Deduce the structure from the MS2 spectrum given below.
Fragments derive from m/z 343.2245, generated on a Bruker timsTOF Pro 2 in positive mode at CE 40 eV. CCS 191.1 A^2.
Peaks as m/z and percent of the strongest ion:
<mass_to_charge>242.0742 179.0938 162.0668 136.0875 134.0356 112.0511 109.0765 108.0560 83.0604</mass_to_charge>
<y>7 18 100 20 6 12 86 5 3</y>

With [M+H]+ as the ion type, we get M = 343.2245 - 1.0073 = 342.2172.
Note: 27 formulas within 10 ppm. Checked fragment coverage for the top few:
C18H26N6O +1.2 ppm, 97%
C15H27FN6O2 -2.1 ppm, 97%
C22H30O3 -6.6 ppm, 56%
Result: C18H26N6O (+1.2 ppm, RDBE 9). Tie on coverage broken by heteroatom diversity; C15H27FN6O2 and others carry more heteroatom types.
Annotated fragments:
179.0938 C8H11N4O+, loss of C10H16N2
162.0668 C8H8N3O+, loss of C10H19N3
136.0875 C7H10N3+, loss of C11H17N3O
134.0356 C6H4N3O+, loss of C12H23N3
109.0765 C6H9N2+, loss of C12H18N4O
Product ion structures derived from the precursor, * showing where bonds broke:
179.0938 *NC(=O)Nc1cnc(C2CC2)nc1
162.0668 *C(=O)Nc1cnc(C2CC2)nc1
136.0875 *Nc1cnc(C2CC2)nc1
109.0765 *C(C)c1cn(*)nc1C
Structure: n1c(C)c(C(C)NC(=O)Nc2cnc(C3CC3)nc2)cn1C(C)(C)C (C18H26N6O).
Because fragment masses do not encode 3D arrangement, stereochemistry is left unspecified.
